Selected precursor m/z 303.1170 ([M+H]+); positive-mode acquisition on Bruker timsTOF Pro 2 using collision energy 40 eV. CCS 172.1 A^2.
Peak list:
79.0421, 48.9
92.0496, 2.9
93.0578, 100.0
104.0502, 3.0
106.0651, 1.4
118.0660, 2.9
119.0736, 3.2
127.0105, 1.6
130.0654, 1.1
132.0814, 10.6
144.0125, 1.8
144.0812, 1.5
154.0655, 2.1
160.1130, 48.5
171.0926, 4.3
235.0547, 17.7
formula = C16H18N2O2S
groups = aniline nitrogen, sulfonamide, benzene ring, pyridine
name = N-cyclopentyl-N-phenylpyridine-3-sulfonamide
smiles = c1cccc(N(C2CCCC2)S(=O)(=O)c2cccnc2)c1
